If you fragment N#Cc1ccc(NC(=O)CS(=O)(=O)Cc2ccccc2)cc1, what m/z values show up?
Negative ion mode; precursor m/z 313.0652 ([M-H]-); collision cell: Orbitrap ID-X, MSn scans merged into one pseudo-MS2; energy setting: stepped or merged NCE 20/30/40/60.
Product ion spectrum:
pic 313.066 / 28
pic 195.012 / 15
pic 169.033 / 95
pic 154.009 / 41
pic 117.046 / 5
pic 105.071 / 12
pic 103.957 / 24
pic 79.957 / 13
pic 77.978 / 15
pic 63.962 / 100
pic 59.967 / 9
pic 47.967 / 9
